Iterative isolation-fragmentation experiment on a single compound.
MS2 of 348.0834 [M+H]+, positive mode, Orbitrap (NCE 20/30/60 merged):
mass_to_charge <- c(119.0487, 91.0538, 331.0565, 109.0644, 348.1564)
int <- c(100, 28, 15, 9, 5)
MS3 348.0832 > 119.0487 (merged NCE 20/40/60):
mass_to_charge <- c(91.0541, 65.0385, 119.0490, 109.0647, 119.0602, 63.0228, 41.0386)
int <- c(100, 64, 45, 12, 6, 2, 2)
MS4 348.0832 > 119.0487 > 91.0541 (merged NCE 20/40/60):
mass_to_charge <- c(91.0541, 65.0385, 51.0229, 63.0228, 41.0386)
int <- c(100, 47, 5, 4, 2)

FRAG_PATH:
C16H18N3O2S2+ -(C8H11N3OS2)-> C8H7O+ -(CO)-> C7H7+
FORMULA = C16H17N3O2S2
SMILES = Cc1ccccc1C(=O)NC(=S)Nc1sc(C)c(C)c1C(N)=O
